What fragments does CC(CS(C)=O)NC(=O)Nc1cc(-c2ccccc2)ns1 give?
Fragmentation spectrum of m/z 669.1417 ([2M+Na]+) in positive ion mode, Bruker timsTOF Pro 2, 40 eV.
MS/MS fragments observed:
HIGH (30-100%):
346.0654 [C14H17N3NaO2S2+]
MID (5-30%):
144.0450 [C4H11NNaOS+]
LOW (0-5%):
170.0269
Ion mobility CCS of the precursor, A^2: 244.1
